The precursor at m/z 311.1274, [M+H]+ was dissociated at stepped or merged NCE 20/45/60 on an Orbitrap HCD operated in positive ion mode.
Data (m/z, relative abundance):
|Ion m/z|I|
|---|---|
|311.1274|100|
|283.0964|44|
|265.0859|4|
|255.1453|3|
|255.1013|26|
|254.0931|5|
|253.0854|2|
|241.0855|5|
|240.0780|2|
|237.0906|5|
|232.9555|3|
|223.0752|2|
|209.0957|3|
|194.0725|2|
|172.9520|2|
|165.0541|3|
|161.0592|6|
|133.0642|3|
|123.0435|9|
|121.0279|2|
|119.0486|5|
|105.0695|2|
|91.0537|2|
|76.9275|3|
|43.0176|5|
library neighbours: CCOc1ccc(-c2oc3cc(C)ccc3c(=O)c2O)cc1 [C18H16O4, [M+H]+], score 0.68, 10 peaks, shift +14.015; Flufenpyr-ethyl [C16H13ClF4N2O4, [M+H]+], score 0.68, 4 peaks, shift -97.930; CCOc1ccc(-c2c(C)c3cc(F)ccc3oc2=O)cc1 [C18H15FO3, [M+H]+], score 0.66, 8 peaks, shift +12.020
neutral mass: 310.1205
candidate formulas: C19H18O4 (-1.2 ppm), C14H27ClOS2 (+3.0 ppm), C20H19FS (+3.1 ppm), C10H12F2N10 (-4.3 ppm); 24 CHNOPSFCl formulas within 5 ppm
formula: C19H18O4
fragments: 283.0964 C17H15O4+, 265.0859 C17H13O3+, 255.1013 C16H15O3+, 254.0931 C16H14O3+, 241.0855 C15H13O3+, 237.0906 C16H13O2+, 161.0592 C10H9O2+, 43.0176 C2H3O+
neutral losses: C2H4 (ethylene) to 283.0964; C2H6O (ethanol) to 265.0859
smiles: CCOc1cc(-c2ccc(O)cc2)cc(=O)c2c(C)oc(C)c12
name: 8-ethoxy-6-(4-hydroxyphenyl)-1,3-dimethyl-4H-cyclohepta[c]furan-4-one
